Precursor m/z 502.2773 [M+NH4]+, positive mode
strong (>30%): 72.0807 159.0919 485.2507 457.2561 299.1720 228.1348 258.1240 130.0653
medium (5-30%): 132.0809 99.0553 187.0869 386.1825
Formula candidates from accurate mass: C24H32N6O5 (+0.1 ppm), C26H35F3O5 (-0.4 ppm), C17H38ClN8O4P (-1.5 ppm); 94 CHNOPSFCl formulas within 5 ppm
Which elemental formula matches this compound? C24H32N6O5
Substructure-indicative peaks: 159.0919 = tryptophan immonium, 130.0653 = indolylmethyl (quinolinium), 72.0807 = valine immonium
Likely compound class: Amino acids, peptides, and analogues
Annotated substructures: lactam; benzene ring; indole
SMILES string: CC1NC(=O)CNC(=O)C(C(C)C)NC(=O)C(C)NC(=O)C(Cc2c[nH]c3ccccc23)NC1=O
What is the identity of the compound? 9-(1H-indol-3-ylmethyl)-6,12-dimethyl-3-propan-2-yl-1,4,7,10,13-pentazacyclopentadecane-2,5,8,11,14-pentone
MS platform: Orbitrap ID-X
Collision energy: stepped or merged NCE 15/20/30/60
